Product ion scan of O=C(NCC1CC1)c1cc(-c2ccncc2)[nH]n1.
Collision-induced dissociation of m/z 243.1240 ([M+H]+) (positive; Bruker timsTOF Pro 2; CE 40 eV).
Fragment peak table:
Intense [above 30% of base peak]: 89.039 116.050 | Moderate [5-30%]: 144.045 172.051 [C9H6N3O+]
CCS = 164.1
